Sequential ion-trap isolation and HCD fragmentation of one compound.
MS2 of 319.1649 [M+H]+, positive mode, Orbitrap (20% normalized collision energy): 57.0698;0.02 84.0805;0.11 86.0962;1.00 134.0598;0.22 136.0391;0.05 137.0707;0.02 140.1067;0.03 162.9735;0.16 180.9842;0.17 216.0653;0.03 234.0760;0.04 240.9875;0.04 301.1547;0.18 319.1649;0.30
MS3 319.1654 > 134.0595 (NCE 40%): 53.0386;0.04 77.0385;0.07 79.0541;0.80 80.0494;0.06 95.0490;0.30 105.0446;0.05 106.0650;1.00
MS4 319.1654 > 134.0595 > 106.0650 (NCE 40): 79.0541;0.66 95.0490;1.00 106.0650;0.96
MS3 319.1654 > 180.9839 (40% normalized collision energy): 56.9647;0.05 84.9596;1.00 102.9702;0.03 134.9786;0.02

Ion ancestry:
C17H23N2O4+ -(C9H15NO3)-> C8H8NO+ -(CO)-> C7H8N+
- Composition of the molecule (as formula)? C17H22N2O4
- Annotated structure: Cc1ccc(NC(=O)C2CC(=O)N(CC(C)C)C2)cc1C(=O)O
